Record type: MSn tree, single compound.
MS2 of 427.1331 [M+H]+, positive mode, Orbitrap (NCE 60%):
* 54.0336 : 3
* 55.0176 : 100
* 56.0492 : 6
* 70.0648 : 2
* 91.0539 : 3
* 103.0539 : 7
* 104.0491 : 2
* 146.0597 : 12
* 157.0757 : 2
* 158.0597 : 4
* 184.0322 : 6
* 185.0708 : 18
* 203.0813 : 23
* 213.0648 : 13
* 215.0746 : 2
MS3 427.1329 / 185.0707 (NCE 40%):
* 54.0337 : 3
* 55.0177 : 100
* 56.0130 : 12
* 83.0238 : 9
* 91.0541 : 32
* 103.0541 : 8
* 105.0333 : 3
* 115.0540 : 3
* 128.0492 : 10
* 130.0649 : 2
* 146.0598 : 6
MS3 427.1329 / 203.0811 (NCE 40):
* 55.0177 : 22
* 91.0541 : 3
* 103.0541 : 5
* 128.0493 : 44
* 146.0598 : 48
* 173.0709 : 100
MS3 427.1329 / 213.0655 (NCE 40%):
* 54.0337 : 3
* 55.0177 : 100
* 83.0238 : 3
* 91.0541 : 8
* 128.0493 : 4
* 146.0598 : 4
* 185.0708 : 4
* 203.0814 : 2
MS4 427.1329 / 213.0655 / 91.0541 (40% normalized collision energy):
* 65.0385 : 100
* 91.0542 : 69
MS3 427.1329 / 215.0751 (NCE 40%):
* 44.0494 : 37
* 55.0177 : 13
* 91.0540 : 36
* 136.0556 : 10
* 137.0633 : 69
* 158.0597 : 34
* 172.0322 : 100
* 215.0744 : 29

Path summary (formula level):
C22H21ClFN4O2+, minus C11H12ClFN2O gives C11H9N2O+
C22H21ClFN4O2+, minus C10H12ClFN2 gives C12H9N2O2+
C22H21ClFN4O2+, minus C12H8N2O2 gives C10H13ClFN2+
- Chemical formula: C22H20ClFN4O2
- Propose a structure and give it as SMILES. O=C(Cn1cnc(-c2ccccc2)cc1=O)N1CCN(c2ccc(F)c(Cl)c2)CC1
